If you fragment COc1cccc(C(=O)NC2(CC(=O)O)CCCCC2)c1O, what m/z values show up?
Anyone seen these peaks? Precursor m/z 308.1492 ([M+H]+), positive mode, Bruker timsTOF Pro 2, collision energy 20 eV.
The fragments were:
308.150 13 | 290.140 22 | 248.129 9 | 168.066 100 | 158.118 22 | 151.039 81
123.081 9 | 98.097 3
